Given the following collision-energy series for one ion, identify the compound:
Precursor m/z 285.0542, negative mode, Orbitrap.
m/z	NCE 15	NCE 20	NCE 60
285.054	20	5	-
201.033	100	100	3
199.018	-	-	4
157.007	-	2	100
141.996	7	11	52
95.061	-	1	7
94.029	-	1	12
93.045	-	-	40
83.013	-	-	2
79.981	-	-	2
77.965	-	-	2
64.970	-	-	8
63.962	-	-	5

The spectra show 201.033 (C7H9N2O3S-) as the strongest signal at low energy, with 157.007 (C5H5N2O2S-) taking its place at high energy.
In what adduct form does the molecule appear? [M-H]-. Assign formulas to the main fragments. 201.033 C7H9N2O3S-, 157.007 C5H5N2O2S-, 141.996 C5H4NO2S-, 94.029 C5H4NO-. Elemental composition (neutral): C11H14N2O5S. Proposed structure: O=C(O)CC1CN(S(=O)(=O)c2cccnc2)CCO1.
